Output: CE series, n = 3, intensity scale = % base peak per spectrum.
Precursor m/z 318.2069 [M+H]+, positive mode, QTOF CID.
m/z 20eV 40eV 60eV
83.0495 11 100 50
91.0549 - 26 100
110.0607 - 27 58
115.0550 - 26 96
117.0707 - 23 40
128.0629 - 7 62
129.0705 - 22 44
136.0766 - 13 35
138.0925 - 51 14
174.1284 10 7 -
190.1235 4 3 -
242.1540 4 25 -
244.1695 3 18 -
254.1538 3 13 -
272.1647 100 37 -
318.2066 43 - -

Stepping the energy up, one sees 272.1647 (C17H22NO2+) lose its lead to 91.0549 (C7H7+).
Question: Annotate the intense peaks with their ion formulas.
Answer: 272.1647 C17H22NO2+, 254.1538 C17H20NO+, 244.1695 C16H22NO+, 242.1540 C16H20NO+, 138.0925 C8H12NO+, 136.0766 C8H10NO+, 129.0705 C10H9+, 128.0629 C10H8+
Question: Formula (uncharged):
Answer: C19H27NO3
Question: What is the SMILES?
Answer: CCOCC1(C(=O)N2CCC(c3ccccc3)C(CO)C2)CC1
